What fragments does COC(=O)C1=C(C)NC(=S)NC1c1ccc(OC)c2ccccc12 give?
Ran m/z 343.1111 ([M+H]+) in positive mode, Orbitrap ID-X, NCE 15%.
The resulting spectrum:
185.0374;43% <C7H9N2O2S+>, 203.0521;4%, 235.0752;5% <C16H11O2+>, 252.1020;3% <C16H14NO2+>
267.1013;100% <C17H15O3+>, 284.1276;5% <C17H18NO3+>, 343.1103;35% <C18H19N2O3S+>
